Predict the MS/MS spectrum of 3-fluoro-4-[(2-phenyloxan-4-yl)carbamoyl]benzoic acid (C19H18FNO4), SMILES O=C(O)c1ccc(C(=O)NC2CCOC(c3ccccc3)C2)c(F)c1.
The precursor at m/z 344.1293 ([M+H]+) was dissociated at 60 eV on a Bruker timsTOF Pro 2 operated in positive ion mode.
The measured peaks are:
{"ms2": {"83.029": 41, "91.055": [50, "C7H7+"], "111.024": [2, "C6H4FO+"], "115.054": [65, "C9H7+"], "117.070": [74, "C9H9+"], "122.024": 6, "127.055": [16, "C10H7+"], "128.062": [71, "C10H8+"], "131.087": 11, "139.019": [25, "C7H4FO2+"], "143.084": [3, "C11H11+"], "167.014": [100, "C8H4FO3+"]}}
